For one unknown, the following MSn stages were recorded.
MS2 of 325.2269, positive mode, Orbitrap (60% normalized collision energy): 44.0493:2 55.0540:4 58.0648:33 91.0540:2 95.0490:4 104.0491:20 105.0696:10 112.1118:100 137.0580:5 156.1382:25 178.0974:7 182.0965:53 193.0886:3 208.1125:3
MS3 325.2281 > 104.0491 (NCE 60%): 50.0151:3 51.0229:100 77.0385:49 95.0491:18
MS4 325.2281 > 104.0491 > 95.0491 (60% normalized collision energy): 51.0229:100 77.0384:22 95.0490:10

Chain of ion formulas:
C21H29N2O+ -(C14H23NO)-> C7H6N+
Adduct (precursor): [M+H]+. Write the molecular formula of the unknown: C21H28N2O. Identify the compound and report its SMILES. OC(CN1CCCCCC1)CN(c1ccccc1)c1ccccc1.
